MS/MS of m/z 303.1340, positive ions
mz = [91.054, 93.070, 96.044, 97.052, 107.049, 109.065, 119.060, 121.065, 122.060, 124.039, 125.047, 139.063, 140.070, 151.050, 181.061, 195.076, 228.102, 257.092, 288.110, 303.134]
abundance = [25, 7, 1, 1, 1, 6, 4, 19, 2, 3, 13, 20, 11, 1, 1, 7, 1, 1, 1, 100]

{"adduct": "[M+H]+", "candidate_formulas": "C16H18N2O4 (+0.2 ppm), C13H19FN2O5 (-3.6 ppm), C9H15F5N6 (-3.7 ppm); 19 CHNOPSFCl formulas within 5 ppm", "formula": "C16H18N2O4", "diagnostic_ions": "91.054 = benzyl/tropylium", "smiles": "COc1ccccc1CNC(=O)c1cc(=O)c(OC)cn1C", "instrument": "Orbitrap ID-X", "collision_energy": "NCE 20/45/60 merged"}
